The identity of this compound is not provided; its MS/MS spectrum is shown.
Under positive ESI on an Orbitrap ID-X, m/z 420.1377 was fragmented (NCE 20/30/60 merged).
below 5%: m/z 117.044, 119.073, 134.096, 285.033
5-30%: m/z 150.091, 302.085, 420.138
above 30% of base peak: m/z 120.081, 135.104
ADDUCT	[M+H]+
FORMULA	C23H21N3O3S
GROUPS	aniline nitrogen; sulfonamide; benzene ring
SMILES	CCc1ccccc1N(C)S(=O)(=O)c1ccccc1-c1nc(-c2ccccc2)no1
NAME	N-(2-ETHYLPHENYL)-N-METHYL-2-(3-PHENYL-1,2,4-OXADIAZOL-5-YL)BENZENE-1-SULFONAMIDE
